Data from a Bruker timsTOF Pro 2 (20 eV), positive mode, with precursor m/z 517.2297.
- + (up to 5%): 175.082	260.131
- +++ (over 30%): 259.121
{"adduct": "[2M+H]+", "formula": "C13H14N4O2"}
